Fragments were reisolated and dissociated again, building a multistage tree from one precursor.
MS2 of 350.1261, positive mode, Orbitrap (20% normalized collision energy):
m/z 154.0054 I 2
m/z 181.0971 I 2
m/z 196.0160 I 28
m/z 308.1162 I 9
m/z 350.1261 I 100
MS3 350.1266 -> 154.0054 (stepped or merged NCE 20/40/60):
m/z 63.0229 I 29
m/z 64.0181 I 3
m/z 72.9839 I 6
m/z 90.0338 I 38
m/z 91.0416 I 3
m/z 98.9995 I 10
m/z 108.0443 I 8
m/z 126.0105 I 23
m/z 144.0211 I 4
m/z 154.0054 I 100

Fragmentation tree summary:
C17H21ClN3O3+ -(C10H16N2O2)-> C7H5ClNO+
Q: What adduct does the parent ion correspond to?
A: [M+H]+
Q: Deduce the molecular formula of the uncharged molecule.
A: C17H20ClN3O3
Q: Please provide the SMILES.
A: CC(=O)Nc1ccc(C(=O)N2CCC3(CC2)CNC(=O)C3)cc1Cl
